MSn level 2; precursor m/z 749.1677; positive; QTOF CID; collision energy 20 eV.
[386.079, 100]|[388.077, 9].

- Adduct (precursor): [2M+Na]+
- From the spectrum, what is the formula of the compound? C16H17N3O5S
